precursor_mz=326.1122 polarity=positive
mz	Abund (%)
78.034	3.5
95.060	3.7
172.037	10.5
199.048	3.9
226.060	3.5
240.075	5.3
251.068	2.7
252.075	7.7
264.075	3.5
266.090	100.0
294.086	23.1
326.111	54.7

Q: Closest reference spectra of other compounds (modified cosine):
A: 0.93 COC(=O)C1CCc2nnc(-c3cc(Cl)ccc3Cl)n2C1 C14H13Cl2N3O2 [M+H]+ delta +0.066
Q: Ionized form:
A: [M+H]+
Q: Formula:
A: C15H14F3N3O2
Q: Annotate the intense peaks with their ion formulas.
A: 294.086 C14H11F3N3O+; 266.090 C13H11F3N3+; 252.075 C12H9F3N3+; 240.075 C11H9F3N3+; 226.060 C10H7F3N3+
Q: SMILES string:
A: COC(=O)C1CCc2nnc(-c3cccc(C(F)(F)F)c3)n2C1
Q: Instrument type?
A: Bruker timsTOF Pro 2
Q: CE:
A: 40 eV
